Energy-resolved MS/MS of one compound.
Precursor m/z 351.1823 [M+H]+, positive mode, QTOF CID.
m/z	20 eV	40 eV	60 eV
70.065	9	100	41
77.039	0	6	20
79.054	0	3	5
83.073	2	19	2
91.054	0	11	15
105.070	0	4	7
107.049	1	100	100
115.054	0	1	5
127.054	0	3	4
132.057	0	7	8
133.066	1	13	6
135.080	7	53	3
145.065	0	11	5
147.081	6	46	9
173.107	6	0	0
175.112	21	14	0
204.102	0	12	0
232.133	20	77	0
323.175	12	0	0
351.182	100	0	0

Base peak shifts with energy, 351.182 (C20H23N4O2+) first, then 107.049 (C7H7O+) at the top of the ramp.
Q: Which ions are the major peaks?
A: 232.133 C14H18NO2+; 204.102 C12H14NO2+; 175.112 C12H15O+; 147.081 C10H11O+; 145.065 C10H9O+; 135.080 C9H11O+; 133.066 C9H9O+; 107.049 C7H7O+
Q: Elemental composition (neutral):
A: C20H22N4O2
Q: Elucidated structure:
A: CCOc1ccc(C2CCCN2C(=O)Cn2nnc3ccccc32)cc1
